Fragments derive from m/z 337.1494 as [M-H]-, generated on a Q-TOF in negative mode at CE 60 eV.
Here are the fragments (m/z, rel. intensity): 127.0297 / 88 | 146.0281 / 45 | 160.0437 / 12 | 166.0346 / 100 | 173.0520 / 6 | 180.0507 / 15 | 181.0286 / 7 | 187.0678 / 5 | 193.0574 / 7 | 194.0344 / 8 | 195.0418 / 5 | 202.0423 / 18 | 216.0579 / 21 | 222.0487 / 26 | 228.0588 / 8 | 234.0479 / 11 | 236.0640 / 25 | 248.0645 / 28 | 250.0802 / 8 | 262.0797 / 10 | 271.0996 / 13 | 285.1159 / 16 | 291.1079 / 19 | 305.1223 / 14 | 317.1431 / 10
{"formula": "C16H20F2N4O2", "smiles": "CC1CN(CCO)CCN1C(=O)c1ccc2[nH]c(C(F)F)nc2c1", "name": "2-{4-[2-(difluoromethyl)-1H-1,3-benzodiazole-5-carbonyl]-3-methylpiperazin-1-yl}ethan-1-ol"}
